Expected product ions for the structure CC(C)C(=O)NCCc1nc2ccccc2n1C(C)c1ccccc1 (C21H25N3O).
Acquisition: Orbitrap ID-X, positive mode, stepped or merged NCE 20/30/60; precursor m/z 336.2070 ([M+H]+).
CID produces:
major (above 30% of base peak) at m/z 105.0695,145.0756,232.1444,336.2068.
moderate (5-30%) at m/z 79.0538,133.0757,162.1022,214.1338.
